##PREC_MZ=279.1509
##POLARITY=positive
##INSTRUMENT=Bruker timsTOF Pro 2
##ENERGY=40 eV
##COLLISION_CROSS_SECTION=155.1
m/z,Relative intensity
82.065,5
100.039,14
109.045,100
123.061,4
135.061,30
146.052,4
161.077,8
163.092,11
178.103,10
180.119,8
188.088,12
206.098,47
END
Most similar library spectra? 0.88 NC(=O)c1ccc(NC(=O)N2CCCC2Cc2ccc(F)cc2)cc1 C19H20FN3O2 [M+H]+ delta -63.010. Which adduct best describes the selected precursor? [M+H]+. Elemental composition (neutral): C15H19FN2O2. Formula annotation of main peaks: 206.098 C12H13FNO+, 135.061 C9H8F+, 109.045 C7H6F+. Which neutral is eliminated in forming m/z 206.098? C3H7NO. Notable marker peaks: 109.045 = fluorobenzyl. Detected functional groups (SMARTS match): amide; benzene ring; pyrrolidine; aryl fluoride. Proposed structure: CNC(=O)CC(=O)N1CCCC1Cc1ccc(F)cc1.
